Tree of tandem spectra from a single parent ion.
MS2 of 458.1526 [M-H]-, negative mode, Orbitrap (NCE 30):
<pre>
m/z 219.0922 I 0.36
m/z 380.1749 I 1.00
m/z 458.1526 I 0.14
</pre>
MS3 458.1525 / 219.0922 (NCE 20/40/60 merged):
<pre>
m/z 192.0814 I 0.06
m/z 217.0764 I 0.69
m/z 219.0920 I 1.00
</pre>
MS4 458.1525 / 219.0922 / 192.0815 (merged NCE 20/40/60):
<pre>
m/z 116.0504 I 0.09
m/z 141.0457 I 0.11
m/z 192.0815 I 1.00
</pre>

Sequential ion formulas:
C26H24N3O3S-, minus C11H13NO3S gives C15H11N2-, minus CHN gives C14H10N-
Formula: C26H25N3O3S
Class: Organoheterocyclic compounds > Quinolines and derivatives > Phenylquinolines
Smiles: CCC(NC(=O)c1c(NS(C)(=O)=O)c(-c2ccccc2)nc2ccccc12)c1ccccc1
Name: Pavinetant
